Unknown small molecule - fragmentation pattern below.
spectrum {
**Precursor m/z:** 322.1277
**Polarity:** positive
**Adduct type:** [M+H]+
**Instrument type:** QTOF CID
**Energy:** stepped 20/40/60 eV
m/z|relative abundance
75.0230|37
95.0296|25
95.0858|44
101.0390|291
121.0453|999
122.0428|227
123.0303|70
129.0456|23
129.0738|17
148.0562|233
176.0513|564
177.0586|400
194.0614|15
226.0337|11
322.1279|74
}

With [M+H]+ as the ion type, we get M = 322.1277 - 1.0073 = 321.1204.
47 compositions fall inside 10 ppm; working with C17H20FNO2S (+1.7 ppm; RDBE 8).
Given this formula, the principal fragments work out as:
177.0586 C10H8FNO+, loss of C7H13OS
176.0513 C10H7FNO+, loss of C7H14OS
148.0562 C9H7FN+, loss of C8H14O2S
95.0858 C7H11+, loss of C10H10FNO2S
75.0230 C6H3+, loss of C11H18FNO2S
Identity: 4-(cyclohexylmethanesulfinylmethyl)-2-(4-fluorophenyl)-1,3-oxazole, C17H20FNO2S, structure O=S(Cc1coc(-c2ccc(F)cc2)n1)CC1CCCCC1.
